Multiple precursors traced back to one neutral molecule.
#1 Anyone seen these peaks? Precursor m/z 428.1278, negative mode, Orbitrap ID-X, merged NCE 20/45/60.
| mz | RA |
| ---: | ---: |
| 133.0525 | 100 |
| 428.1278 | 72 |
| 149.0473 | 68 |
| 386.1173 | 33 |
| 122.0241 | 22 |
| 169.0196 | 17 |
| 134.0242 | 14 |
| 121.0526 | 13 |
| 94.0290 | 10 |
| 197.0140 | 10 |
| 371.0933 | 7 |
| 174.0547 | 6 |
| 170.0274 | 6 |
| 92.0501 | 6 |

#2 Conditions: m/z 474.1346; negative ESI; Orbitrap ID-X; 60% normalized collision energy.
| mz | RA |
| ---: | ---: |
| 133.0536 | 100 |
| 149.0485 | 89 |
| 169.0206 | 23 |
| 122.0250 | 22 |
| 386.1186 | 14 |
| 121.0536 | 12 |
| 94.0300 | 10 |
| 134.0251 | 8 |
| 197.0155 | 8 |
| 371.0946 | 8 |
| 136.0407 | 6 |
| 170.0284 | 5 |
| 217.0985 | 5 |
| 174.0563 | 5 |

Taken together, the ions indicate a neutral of 429.1351 from 428.1278 as [M-H]-, 429.1364 from 474.1346 as [M+HCOO]-.
Question: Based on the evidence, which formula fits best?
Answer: C21H23N3O5S
Question: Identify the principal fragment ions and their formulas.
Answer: from the [M+HCOO]- precursor, 386.1186 C19H20N3O4S-; 169.0206 C7H7NO2S-; 149.0485 C8H7NO2-; 133.0536 C8H7NO-; 121.0536 C7H7NO-
Question: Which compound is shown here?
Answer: N-[4-({5-METHOXY-1-METHYL-2-OXO-1,2-DIHYDROSPIRO[INDOLE-3,3'-PYRROLIDIN]-1'-YL}SULFONYL)PHENYL]ACETAMIDE
Question: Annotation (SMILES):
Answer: COc1ccc2c(c1)C1(CCN(S(=O)(=O)c3ccc(NC(C)=O)cc3)C1)C(=O)N2C
